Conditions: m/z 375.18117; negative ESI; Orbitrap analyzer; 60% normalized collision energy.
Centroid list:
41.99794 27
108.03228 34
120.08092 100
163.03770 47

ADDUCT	[M-H]-
FORMULA	C22H24N4O2
GROUPS	amide; benzene ring; pyrazole
SMILES	Cc1cccc(C)c1NC(=O)CNC(=O)c1cnn(Cc2ccccc2)c1C
